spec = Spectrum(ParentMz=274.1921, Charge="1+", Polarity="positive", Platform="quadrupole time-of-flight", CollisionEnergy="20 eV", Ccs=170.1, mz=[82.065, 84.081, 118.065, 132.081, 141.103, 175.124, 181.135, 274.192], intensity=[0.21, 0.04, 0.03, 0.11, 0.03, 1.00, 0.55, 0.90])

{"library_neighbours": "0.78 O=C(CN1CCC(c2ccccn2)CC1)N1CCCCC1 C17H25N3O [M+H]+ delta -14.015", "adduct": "[M+H]+", "formula": "C16H23N3O", "smiles": "O=C(CN1CCC(Nc2ccccc2)C1)NCC1CC1"}
